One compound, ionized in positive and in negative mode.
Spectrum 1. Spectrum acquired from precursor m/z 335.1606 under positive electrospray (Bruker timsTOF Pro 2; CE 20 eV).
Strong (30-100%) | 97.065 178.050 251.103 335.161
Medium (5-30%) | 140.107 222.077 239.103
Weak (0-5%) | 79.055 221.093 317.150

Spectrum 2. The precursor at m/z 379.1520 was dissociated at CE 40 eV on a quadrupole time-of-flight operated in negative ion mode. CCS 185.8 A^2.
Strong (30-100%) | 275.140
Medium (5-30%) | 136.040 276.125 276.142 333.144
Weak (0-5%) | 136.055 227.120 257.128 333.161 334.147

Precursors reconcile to 334.1533 from 335.1606 as [M+H]+; 334.1538 from 379.1520 as [M+HCOO]-.
Q: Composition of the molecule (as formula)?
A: C17H22N2O5
Q: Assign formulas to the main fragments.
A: from the [M+HCOO]- precursor, 276.125 C15H18NO4-, 275.140 C15H19N2O3-, 227.120 C14H15N2O-, 136.040 C7H6NO2-
Q: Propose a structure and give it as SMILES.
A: NC(=O)COc1cccc(C(=O)N2CCOC3(CCCOC3)C2)c1
